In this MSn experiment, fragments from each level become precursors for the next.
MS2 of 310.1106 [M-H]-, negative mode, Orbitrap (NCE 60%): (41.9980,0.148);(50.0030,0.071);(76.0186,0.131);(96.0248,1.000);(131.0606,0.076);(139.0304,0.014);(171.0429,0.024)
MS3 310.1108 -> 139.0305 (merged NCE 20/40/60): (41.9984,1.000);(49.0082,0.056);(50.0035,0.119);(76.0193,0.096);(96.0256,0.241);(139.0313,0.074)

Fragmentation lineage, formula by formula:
C16H13FN5O- -(C7H10FN3O)-> C9H3N2-
Question: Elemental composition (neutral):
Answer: C16H14FN5O
Question: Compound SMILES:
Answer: n1cc(F)cc(C(=O)NCc2cccnc2-c2cnn(C)c2)c1
